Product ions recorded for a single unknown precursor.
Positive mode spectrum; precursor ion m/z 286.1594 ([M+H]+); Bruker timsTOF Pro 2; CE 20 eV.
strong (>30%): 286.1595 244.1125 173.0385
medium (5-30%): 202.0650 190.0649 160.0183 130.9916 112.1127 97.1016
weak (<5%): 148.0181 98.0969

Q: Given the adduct [M+H]+, what is the neutral mass? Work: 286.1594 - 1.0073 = 285.1521 Da.
Accurate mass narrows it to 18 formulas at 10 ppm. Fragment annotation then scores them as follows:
C13H20F5N +1.9 ppm, 94%
C11H17F2N7 +2.7 ppm, 96%
C13H23N3O2S +3.6 ppm, 100%
C11H25FNO4P +5.6 ppm, 100%
C8H24ClN7S +6.6 ppm, 91%
Candidate C13H23N3O2S preferred (+3.6 ppm, RDBE 4); candidates such as C11H25FNO4P achieve the same coverage only with more heteroatom kinds.
Here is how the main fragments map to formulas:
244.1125 C10H18N3O2S+, loss of propene (C3H6)
202.0650 C7H12N3O2S+, loss of C6H12
190.0649 C6H12N3O2S+, loss of C7H12
173.0385 C6H9N2O2S+, loss of C7H15N
130.9916 C3H3N2O2S+, loss of C10H21N
112.1127 C7H14N+, loss of C6H10N2O2S
97.1016 C7H13+, loss of C6H11N3O2S
Best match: 2-methyl-1-{[1-(propan-2-yl)-1H-pyrazol-4-yl]sulfonyl}azepane (C13H23N3O2S), SMILES C(C)(C)n1cc(S(=O)(=O)N2CCCCCC2C)cn1
Spatial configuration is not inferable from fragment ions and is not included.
